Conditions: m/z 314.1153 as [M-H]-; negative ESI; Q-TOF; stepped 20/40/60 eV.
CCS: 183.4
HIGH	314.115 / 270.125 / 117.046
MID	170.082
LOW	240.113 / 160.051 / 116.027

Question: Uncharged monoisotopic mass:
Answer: 315.1219
Question: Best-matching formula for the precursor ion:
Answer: C16H16N3O4-
Question: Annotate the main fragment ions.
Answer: 270.125 C15H16N3O2-; 240.113 C14H14N3O-; 170.082 C8H12NO3-; 160.051 C8H6N3O-; 117.046 C7H5N2-
Question: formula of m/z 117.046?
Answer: C7H5N2-
Question: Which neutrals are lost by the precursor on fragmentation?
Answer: CO2 (carbon dioxide) to 270.125
Question: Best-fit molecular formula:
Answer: C16H17N3O4
Question: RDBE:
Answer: 10
Question: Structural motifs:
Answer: carboxylic acid; amide; benzene ring; pyrrolidine; pyrazole
Question: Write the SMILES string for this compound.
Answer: O=C(c1n[nH]c2ccccc12)N1CC2COCCC2(C(=O)O)C1
